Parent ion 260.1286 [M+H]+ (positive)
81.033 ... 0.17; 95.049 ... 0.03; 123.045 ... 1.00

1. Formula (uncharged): C15H17NO3
2. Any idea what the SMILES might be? CCOc1ccccc1NC(=O)c1cc(C)oc1C
3. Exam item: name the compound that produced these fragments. N-(2-ethoxyphenyl)-2,5-dimethylfuran-3-carboxamide
4. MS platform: Bruker timsTOF Pro 2
5. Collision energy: 40 eV
6. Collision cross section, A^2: 158.0
